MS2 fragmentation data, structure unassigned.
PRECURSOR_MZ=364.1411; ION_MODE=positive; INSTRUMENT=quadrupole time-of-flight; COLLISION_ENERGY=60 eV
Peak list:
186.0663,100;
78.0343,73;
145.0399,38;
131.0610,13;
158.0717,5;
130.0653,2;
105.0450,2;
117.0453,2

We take [M+H]+, so the intact neutral weighs 364.1411 - 1.0073 = 363.1338 Da.
Candidates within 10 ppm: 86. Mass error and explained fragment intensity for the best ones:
C16H18FN5O4 -1.3 ppm, 100%
C19H17N5O3 +1.9 ppm, 100%
C17H22N3O4P -2.7 ppm, 100%
C18H22ClN3O3 -3.2 ppm, 100%
Candidate C19H17N5O3 preferred (+1.9 ppm, RDBE 14); candidates such as C16H18FN5O4 achieve the same coverage only with more heteroatom kinds.
Assign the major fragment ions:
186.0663 C10H8N3O+, loss of C9H10N2O2
158.0717 C9H8N3+, loss of C10H10N2O3
145.0399 C8H5N2O+, loss of C11H13N3O2
131.0610 C8H7N2+, loss of C11H11N3O3
78.0343 C5H4N+, loss of C14H14N4O3
Cleavage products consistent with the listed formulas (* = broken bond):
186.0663 *C(=O)c1cnn(-c2ccccn2)c1C
158.0717 *c1cnn(-c2ccccn2)c1C
145.0399 *Cc1nc2cc(N*)ccc2o1
78.0343 *c1ccccn1
Our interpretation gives N-[2-(methoxymethyl)-1,3-benzoxazol-5-yl]-5-methyl-1-(pyridin-2-yl)-1H-pyrazole-4-carboxamide (C19H17N5O3): COCc1nc2cc(NC(=O)c3cnn(-c4ccccn4)c3C)ccc2o1
